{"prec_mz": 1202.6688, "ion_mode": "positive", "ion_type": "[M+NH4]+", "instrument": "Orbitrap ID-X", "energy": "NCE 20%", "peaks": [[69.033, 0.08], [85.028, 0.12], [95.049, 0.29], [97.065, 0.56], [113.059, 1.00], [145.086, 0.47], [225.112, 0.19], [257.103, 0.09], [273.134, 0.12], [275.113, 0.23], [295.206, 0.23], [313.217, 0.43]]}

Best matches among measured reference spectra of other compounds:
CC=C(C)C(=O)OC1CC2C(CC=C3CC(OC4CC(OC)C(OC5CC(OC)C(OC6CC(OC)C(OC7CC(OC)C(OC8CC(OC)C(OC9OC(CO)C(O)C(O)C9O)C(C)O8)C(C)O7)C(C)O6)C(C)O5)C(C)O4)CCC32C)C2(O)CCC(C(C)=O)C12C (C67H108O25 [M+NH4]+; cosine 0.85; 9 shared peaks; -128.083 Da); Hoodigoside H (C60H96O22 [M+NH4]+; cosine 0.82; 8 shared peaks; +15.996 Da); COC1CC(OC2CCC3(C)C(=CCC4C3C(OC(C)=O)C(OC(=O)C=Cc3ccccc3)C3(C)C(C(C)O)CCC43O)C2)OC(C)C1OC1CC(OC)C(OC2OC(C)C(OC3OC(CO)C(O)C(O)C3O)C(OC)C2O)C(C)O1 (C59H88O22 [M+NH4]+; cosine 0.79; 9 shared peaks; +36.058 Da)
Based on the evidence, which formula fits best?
C60H96O23
Top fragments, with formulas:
313.217 C21H29O2+, 275.113 C12H19O7+, 113.059 C6H9O2+, 97.065 C6H9O+, 95.049 C6H7O+
Anyone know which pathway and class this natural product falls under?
Terpenoids; Steroids; Pregnane steroids
Groups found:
ester, ketone, alcohol, methoxy, glycoside, steroid-type tetracycle
Enter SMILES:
C1(CO)OC(OC2C(C)OC(OC3C(C)OC(OC4C(C)OC(OC5C(C)OC(OC6CCC7(C)C(=CCC8C7CC(OC(=O)C(C)=CC)C7(C)C(C(C)=O)CCC87O)C6)CC5OC)CC4OC)C(O)C3OC)CC2OC)C(O)C(O)C1O
Annotated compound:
Hoodigoside G
